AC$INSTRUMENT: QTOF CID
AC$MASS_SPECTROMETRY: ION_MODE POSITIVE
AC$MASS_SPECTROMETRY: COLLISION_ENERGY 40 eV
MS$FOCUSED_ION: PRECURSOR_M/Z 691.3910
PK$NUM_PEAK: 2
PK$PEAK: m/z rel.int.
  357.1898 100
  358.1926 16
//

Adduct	[2M+Na]+
Neutral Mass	334.2005
Formula	C17H26N4O3
Fragments	357.1898 C17H26N4NaO3+
Rdbe	7
